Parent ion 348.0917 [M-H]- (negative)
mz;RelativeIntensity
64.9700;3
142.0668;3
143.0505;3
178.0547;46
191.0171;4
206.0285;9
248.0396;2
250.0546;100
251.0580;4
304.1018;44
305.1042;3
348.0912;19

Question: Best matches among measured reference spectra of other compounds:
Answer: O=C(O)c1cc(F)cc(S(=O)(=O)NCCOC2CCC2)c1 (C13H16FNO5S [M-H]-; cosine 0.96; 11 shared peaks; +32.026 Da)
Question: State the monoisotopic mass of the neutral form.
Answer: 349.0984
Question: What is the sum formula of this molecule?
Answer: C17H19NO5S
Question: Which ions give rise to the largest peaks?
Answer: 304.1018 C16H18NO3S-; 250.0546 C12H12NO3S-; 206.0285 C10H8NO2S-; 191.0171 C10H7O2S-; 178.0547 C6H12NO3S-; 143.0505 C10H7O-
Question: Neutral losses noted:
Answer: CO2 (carbon dioxide) to 304.1018
Question: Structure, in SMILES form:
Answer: O=C(O)c1cc(S(=O)(=O)NCCOC2CCC2)cc2ccccc12
Question: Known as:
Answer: 3-[(2-cyclobutoxyethyl)sulfamoyl]naphthalene-1-carboxylic acid
Question: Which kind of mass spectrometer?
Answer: Bruker timsTOF Pro 2
Question: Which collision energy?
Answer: 20/40/60 eV combined
Question: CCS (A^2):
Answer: 177.8
